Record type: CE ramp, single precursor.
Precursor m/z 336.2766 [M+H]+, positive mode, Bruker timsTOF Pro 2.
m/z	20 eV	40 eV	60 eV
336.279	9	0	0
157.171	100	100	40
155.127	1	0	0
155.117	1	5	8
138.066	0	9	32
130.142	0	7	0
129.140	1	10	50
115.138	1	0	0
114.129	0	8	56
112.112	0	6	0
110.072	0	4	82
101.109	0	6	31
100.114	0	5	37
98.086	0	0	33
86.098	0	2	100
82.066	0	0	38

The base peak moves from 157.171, C9H21N2+, at the lowest energy to 86.098, C5H12N+, at the highest.
Which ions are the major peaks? 157.171 C9H21N2+, 138.066 C6H8N3O+, 129.140 C7H17N2+, 114.129 C7H16N+, 110.072 C5H8N3+, 101.109 C5H13N2+, 100.114 C6H14N+, 98.086 C5H10N2+. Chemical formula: C18H33N5O. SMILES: Cc1nn(C(C)C)c(C)c1NC(=O)N1CCCN(CC(C)C)CC1. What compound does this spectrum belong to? N-[3,5-dimethyl-1-(propan-2-yl)-1H-pyrazol-4-yl]-4-(2-methylpropyl)-1,4-diazepane-1-carboxamide.
